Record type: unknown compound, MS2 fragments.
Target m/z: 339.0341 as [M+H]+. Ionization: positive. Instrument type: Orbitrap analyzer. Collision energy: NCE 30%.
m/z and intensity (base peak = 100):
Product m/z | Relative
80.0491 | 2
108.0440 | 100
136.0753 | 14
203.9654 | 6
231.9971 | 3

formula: C14H15BrN2O3
smiles: CCOc1ncccc1CN(C)C(=O)c1ccc(Br)o1
name: 5-BROMO-N-[(2-ETHOXYPYRIDIN-3-YL)METHYL]-N-METHYLFURAN-2-CARBOXAMIDE
